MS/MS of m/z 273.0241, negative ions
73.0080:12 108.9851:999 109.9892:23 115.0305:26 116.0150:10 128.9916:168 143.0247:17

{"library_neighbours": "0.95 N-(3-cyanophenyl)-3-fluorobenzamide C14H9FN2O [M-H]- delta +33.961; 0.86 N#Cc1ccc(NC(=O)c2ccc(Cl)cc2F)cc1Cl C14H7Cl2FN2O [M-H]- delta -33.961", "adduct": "[M-H]-", "candidate_formulas": "C14H8ClFN2O (+1.7 ppm), C11H9ClF2N2O2 (-2.5 ppm), C7H11FO10 (-8.2 ppm), C9H10F4O3S (+9.8 ppm); 46 CHNOPSFCl formulas within 10 ppm", "formula": "C14H8ClFN2O", "groups": "amide; nitrile; benzene ring; aryl fluoride; aryl chloride", "smiles": "N#Cc1cccc(NC(=O)c2ccc(Cl)cc2F)c1", "instrument": "Bruker timsTOF Pro 2", "collision_energy": "60 eV", "ccs": "158.3"}
